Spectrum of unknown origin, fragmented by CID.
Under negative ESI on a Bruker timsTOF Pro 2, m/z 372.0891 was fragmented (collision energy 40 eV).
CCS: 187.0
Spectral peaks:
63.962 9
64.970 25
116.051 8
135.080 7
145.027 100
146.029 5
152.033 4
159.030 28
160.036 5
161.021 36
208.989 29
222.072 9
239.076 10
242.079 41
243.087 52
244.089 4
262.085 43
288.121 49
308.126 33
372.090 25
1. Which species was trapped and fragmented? [M-H]-
2. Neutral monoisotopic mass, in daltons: 373.0959
3. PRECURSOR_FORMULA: C17H17F3NO3S-
4. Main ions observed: 208.989 C7H4F3O2S-, 145.027 C7H4F3-, 116.051 C8H6N-, 64.970 HO2S-, 63.962 O2S-
5. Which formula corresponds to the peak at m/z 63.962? O2S-
6. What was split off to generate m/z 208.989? C10H13NO
7. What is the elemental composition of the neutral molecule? C17H18F3NO3S
8. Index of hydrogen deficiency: 8
9. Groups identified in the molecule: sulfonamide, benzene ring, trifluoromethyl
10. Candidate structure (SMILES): CCOCc1ccc(CNS(=O)(=O)c2ccc(C(F)(F)F)cc2)cc1
11. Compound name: N-{[4-(ethoxymethyl)phenyl]methyl}-4-(trifluoromethyl)benzene-1-sulfonamide
